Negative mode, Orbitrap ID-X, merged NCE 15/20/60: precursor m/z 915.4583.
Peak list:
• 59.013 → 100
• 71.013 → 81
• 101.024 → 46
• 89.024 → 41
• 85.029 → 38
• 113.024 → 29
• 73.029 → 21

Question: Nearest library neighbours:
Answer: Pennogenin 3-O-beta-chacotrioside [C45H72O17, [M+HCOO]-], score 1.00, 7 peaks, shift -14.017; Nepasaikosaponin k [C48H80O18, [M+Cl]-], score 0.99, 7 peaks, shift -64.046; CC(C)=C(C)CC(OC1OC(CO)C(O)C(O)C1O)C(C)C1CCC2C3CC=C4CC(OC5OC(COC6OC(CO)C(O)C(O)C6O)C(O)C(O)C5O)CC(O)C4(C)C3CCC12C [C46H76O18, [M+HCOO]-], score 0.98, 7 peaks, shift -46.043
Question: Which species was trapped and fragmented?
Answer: [M+HCOO]-
Question: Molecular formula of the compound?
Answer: C44H70O17
Question: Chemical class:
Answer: Lipids and lipid-like molecules / Steroids and steroid derivatives
Question: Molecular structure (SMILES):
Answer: C1(O)C(O)COC(OC2C(CO)OC(OC3CCC4(C)C(=CCC5C4CCC4(C)C5CC5OC6(CCC(C)CO6)C(C)C54O)C3)C(OC3OC(C)C(O)C(O)C3O)C2O)C1O
Question: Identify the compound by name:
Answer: 17-Hydroxy sprengerinin C
